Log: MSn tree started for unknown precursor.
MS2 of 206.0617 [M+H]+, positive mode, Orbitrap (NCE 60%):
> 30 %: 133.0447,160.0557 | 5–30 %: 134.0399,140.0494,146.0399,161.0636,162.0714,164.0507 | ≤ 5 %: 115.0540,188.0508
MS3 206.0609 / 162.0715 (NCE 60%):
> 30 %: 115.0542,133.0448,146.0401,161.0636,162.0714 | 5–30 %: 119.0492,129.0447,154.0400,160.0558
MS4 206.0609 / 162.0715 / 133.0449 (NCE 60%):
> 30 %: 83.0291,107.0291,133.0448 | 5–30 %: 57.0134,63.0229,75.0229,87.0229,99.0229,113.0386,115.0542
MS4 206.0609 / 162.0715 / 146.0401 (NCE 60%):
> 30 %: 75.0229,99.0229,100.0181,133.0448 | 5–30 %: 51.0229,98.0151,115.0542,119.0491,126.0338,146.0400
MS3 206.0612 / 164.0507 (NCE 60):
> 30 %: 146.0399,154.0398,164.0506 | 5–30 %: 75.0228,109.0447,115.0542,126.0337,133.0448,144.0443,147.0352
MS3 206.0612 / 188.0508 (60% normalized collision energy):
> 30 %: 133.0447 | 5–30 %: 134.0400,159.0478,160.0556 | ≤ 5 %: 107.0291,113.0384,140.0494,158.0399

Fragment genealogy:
C11H9FNO2+, minus CO2 gives C10H9FN+, minus CH3N gives C9H6F+
C11H9FNO2+, minus CO2 gives C10H9FN+, minus CH4 gives C9H5FN+
C11H9FNO2+, minus C2H2O gives C9H7FNO+
C11H9FNO2+, minus H2O gives C11H7FNO+
Formula: C11H8FNO2
Name: 7-fluoro-2-methylquinoline-3-carboxylic acid
Smiles: Cc1nc2cc(F)ccc2cc1C(=O)O
